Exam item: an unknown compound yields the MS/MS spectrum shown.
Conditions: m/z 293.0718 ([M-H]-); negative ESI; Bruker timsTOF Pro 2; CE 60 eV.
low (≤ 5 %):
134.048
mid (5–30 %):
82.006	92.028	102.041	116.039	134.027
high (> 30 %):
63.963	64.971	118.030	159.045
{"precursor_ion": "C12H13N4O3S-", "formula": "C12H14N4O3S", "smiles": "Nc1nnc(-c2cccc(S(=O)(=O)N3CCCC3)c2)o1"}
